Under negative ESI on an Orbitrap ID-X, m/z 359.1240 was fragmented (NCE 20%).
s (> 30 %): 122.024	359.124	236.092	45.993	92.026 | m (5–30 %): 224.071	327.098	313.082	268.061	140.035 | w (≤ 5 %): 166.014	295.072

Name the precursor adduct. [M-H]-
Note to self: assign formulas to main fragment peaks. 236.092 C12H14NO4-, 224.071 C14H10NO2-, 122.024 C6H4NO2-, 92.026 C6H4O-, 45.993 NO2-
Annotate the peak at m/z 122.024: C6H4NO2-
Which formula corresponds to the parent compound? C18H20N2O6
Which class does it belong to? Organoheterocyclic compounds > Pyridines and derivatives > Hydropyridines
Can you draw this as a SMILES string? CCOC(=O)C1=C(C)NC(C)=C(C(=O)OC)C1c1cccc([N+](=O)[O-])c1
Identity: nitrendipine
